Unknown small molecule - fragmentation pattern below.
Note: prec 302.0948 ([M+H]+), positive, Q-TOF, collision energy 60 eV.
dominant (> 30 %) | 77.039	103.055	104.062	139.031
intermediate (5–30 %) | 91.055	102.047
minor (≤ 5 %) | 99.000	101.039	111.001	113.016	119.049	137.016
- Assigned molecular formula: C17H16ClNO2
- Substructure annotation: amide, benzene ring, aryl chloride
- Best-matching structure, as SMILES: Cc1ccc(Cl)cc1CNC(=O)C1COc2ccccc21
